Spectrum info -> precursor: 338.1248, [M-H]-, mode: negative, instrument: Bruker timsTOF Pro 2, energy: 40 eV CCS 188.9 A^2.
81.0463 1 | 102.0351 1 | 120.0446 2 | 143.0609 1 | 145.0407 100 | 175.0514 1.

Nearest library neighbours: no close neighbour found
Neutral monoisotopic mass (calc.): 339.1331
What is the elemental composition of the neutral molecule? C17H17N5O3
Determine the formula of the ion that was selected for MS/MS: C17H16N5O3-
Suggested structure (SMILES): C1OCCN(C(=O)c2cc(C)n[nH]2)C1c1noc(-c2ccccc2)n1
